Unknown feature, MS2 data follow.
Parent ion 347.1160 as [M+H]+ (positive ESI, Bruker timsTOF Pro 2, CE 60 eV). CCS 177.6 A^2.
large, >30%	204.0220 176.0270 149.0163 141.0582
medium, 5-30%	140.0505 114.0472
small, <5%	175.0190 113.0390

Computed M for [M+H]+: 347.1160 - 1.0073 = 346.1087
Accurate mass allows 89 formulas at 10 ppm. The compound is C18H19ClN2O3 (+0.9 ppm, 10 rings plus double bonds).
MS2 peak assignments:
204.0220 C11H7ClNO+, loss of C7H13NO2
176.0270 C10H7ClN+, loss of C8H13NO3
141.0582 C10H7N+, loss of C8H13ClNO3
140.0505 C10H6N+, loss of C8H14ClNO3
Fragment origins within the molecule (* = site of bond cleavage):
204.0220 *C(=O)c1cc(Cl)cc2ccc(C)nc12
176.0270 *c1cc(Cl)cc2ccc(C)nc12
141.0582 *c1cc(*)c2nc(C)ccc2c1
140.0505 *c1cc(*)c2nc(C)ccc2c1
The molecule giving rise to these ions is Cc1ccc2cc(Cl)cc(C(=O)N3CC(C(=O)O)CCC3C)c2n1 (C18H19ClN2O3).
The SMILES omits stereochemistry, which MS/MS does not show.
